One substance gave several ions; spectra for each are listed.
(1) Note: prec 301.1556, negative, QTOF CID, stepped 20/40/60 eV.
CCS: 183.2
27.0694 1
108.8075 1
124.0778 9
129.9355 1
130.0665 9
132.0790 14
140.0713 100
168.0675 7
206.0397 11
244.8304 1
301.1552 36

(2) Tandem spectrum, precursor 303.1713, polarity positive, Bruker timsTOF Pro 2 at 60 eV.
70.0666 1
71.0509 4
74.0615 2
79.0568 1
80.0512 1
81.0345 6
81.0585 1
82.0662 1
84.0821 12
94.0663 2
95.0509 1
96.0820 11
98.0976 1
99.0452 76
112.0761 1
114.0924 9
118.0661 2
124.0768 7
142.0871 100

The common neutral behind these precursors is 302.1629 from 301.1556 as [M-H]-; 302.1640 from 303.1713 as [M+H]+.
Formula	C17H22N2O3
Fragments	from the [M-H]- precursor, 168.0675 C8H10NO3-, 140.0713 C7H10NO2-, 130.0665 C9H8N-, 124.0778 C7H10NO-
Smiles	O=C(O)C1CCCN(CC(=O)N2CCCc3ccccc32)C1
